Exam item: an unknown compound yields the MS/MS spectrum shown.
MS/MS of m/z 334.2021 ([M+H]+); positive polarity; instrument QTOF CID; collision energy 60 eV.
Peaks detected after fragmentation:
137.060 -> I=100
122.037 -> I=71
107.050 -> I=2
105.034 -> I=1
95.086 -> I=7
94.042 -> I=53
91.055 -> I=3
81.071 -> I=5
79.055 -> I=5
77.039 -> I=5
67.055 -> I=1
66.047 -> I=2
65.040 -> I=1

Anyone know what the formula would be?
C19H27NO4
SMILES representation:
COc1cc(CN(C(=O)CC2CCCCC2O)C2CC2)ccc1O
